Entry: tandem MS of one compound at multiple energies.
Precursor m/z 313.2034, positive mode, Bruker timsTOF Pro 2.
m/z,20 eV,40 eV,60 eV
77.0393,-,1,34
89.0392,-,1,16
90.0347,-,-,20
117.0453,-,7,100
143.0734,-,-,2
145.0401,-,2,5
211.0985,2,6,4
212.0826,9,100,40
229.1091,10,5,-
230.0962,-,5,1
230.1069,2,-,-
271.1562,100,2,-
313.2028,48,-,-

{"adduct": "[M+H]+", "formula": "C18H24N4O", "smiles": "CC(C)N(C(=O)c1nc(C2CC2)n(-c2ccccc2)n1)C(C)C", "name": "5-cyclopropyl-1-phenyl-N,N-bis(propan-2-yl)-1H-1,2,4-triazole-3-carboxamide"}
